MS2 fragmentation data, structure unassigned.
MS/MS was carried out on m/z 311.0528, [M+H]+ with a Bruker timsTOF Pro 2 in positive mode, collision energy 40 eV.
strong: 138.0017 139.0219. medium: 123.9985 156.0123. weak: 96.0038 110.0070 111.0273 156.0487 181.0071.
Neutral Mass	310.0446
Precursor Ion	C13H15N2O3S2+
Fragments	156.0123 C6H6NO2S+, 139.0219 C7H7OS+, 138.0017 C6H4NOS+, 123.9985 C6H4OS+, 111.0273 C6H7S+
Formula	C13H14N2O3S2
Rdbe	8
Groups	carboxylic acid; amide; thiophene; thiazole
Smiles	CCc1ccc(C(=O)NCCc2nc(C(=O)O)cs2)s1
